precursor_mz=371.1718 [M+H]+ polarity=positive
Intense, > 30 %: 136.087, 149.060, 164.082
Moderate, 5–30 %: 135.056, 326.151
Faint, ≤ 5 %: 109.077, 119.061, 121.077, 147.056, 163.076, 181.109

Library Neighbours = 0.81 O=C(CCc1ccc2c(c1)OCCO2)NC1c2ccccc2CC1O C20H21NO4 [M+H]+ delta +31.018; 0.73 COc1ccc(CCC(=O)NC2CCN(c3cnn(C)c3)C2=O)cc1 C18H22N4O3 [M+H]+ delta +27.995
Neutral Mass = 370.1641
Candidate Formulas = C19H22N4O4 (+1.1 ppm), C13H28Cl2N6O2 (-1.5 ppm), C17H27N2O5P (-3.3 ppm), C16H23F5N2O2 (-9.3 ppm), C15H32ClN2O2PS (+9.3 ppm); 77 CHNOPSFCl formulas within 10 ppm
Formula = C19H22N4O4
Precursor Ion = C19H23N4O4+
Fragments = 326.151 C18H20N3O3+; 181.109 C8H13N4O+; 164.082 C8H10N3O+; 149.060 C9H9O2+; 136.087 C7H10N3+; 135.056 C7H7N2O+; 119.061 C7H7N2+; 109.077 C6H9N2+
Groups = amide, benzene ring, pyrazole
Smiles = Cn1ncc2c1CCN(C(=O)CCc1ccc3c(c1)OCCO3)C2C(N)=O
Instrument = Bruker timsTOF Pro 2
Collision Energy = 40 eV
Ccs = 180.7
